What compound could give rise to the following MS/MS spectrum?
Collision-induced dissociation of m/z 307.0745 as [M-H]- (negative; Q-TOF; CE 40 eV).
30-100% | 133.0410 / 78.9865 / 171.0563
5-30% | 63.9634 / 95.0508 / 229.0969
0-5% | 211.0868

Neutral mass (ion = [M-H]-): 307.0745 + 1.0073 = 308.0818 Da.
Of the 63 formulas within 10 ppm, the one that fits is C14H16N2O4S (-4.2 ppm, RDBE 8).
Interpreting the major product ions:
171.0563 C10H7N2O-, loss of C4H8O3S
133.0410 C7H5N2O-, loss of C7H10O3S
95.0508 C6H7O-, loss of C8H8N2O3S
78.9865 CH3O2S-, loss of C13H12N2O2
63.9634 O2S-, loss of C14H15N2O2
Substructure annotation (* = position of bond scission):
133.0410 *Nc1ccccc1NC(*)=O
95.0508 *c1ccc(CC)o1
78.9865 *S(C)(=O)=O
We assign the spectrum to 5-ethyl-N-(2-methanesulfonamidophenyl)furan-2-carboxamide, formula C14H16N2O4S, SMILES CCc1ccc(C(=O)Nc2ccccc2NS(C)(=O)=O)o1.
